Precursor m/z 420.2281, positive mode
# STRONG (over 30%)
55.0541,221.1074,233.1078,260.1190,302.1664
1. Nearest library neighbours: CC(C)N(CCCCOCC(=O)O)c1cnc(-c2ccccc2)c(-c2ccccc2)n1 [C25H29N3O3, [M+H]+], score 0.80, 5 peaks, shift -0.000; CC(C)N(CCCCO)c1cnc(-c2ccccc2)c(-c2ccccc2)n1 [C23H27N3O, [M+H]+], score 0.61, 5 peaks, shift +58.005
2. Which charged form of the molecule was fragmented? [M+H]+
3. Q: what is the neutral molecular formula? C25H29N3O3
4. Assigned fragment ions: 221.1074 C15H13N2+
5. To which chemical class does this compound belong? Biphenyls and derivatives
6. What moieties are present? amide, methoxy, secondary amine, benzene ring, pyridine
7. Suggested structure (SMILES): COc1nc(OCc2cccc(-c3ccccc3)c2C)ccc1CNCCNC(C)=O
8. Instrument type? Orbitrap ID-X
9. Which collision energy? NCE 45
